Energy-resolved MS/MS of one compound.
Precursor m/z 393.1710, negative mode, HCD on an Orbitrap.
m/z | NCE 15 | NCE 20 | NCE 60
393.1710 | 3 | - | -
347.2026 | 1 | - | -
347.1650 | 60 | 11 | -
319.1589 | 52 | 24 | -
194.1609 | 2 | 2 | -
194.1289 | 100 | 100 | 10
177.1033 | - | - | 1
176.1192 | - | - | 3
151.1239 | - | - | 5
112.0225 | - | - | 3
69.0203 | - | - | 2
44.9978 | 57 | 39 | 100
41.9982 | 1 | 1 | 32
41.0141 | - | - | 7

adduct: [M+HCOO]-
fragments: 347.1650 C16H23N6OS-; 41.9982 CNO-
formula: C16H24N6OS
smiles: C1CCCC(CC(=O)NCCc2nc(C)cs2)(Cn2cnnn2)C1
